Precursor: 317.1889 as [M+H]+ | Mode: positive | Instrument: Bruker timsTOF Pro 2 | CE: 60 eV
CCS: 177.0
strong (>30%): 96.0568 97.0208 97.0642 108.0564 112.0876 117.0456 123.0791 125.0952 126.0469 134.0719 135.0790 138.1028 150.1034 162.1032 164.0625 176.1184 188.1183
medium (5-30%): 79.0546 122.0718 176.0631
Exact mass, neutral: 316.1812. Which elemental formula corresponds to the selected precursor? C16H22FN6+. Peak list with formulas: 176.1184 C10H14N3+, 164.0625 C8H7FN3+, 162.1032 C9H12N3+, 150.1034 C8H12N3+, 134.0719 C7H8N3+, 126.0469 C5H5FN3+, 117.0456 C7H5N2+, 96.0568 C4H6N3+. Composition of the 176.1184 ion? C10H14N3+. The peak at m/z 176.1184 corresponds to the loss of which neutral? C6H8FN3. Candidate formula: C16H21FN6. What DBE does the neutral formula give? 9. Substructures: aniline nitrogen; pyrrolidine; pyrimidine; aryl fluoride. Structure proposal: CC(C)c1n[nH]c(C2CN(c3cc(F)ncn3)CC2C2CC2)n1. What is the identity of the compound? rac-4-[(3R,4R)-3-cyclopropyl-4-[3-(propan-2-yl)-1H-1,2,4-triazol-5-yl]pyrrolidin-1-yl]-6-fluoropyrimidine.
